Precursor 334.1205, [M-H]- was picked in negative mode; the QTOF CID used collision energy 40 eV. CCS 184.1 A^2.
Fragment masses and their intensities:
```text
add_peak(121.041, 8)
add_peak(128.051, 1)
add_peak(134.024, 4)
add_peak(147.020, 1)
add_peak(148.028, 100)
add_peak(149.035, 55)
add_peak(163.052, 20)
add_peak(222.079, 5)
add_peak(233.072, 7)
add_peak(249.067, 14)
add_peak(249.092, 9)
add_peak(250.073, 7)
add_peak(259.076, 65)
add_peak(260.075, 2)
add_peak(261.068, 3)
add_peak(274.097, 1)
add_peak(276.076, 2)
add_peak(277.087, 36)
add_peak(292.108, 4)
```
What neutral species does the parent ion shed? C2H2O (ketene) to 292.108. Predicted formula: C19H17N3O3. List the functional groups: amide; methoxy; benzene ring; pyridine. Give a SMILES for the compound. COc1ccc(NC(C)=O)c(NC(=O)c2nccc3ccccc23)c1.
